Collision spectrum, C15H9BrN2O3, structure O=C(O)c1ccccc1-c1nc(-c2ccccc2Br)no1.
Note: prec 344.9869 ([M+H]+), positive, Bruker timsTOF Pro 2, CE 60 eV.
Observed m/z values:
'75.023': 185; '76.031': 254; '90.034': 249; '93.034': 655; '102.034': 534; '104.026': 200; '118.053': 132; '121.030': 880; '149.024': 765; '154.949': 1000; '169.961': 99; '192.068': 150.
